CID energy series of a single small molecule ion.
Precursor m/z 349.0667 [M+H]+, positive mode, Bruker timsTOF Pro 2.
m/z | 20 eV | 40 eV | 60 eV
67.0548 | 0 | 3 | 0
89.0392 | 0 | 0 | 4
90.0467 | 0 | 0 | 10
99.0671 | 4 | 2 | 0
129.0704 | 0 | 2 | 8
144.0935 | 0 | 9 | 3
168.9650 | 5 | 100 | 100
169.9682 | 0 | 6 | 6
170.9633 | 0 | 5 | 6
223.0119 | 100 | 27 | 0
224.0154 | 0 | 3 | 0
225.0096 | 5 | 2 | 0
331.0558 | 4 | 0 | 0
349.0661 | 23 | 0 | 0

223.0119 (C11H12Br+) rules the low-energy spectrum, and 168.9650 (C7H6Br+) rules the high-energy one.
Fragments	223.0119 C11H12Br+; 168.9650 C7H6Br+
Formula	C15H17BrN4O
Smiles	n1nc[nH]c1CNC(=O)C1(c2cccc(Br)c2)CCCC1
